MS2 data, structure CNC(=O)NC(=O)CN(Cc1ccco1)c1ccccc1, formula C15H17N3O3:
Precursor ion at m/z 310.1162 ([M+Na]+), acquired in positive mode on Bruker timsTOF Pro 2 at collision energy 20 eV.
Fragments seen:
310.116 100 C15H17N3NaO3+
279.075 97 C14H12N2NaO3+
253.100 3
236.069 39
229.083 32
211.053 2
123.016 22 C3H4N2NaO2+
81.034 22 C5H5O+
